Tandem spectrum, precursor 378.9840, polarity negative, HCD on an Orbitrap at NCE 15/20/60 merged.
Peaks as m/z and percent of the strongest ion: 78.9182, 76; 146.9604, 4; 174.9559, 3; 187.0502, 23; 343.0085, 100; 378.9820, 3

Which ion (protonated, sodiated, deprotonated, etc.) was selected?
[M+Cl]-
Neutral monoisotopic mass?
344.0160
Based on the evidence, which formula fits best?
C16H13BrN2O2
Anything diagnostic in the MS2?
78.9182 = bromide
Functional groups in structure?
amide; lactam; benzene ring; aryl bromide
Proposed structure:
CN1C(=O)Cc2cc(NC(=O)c3cccc(Br)c3)ccc21
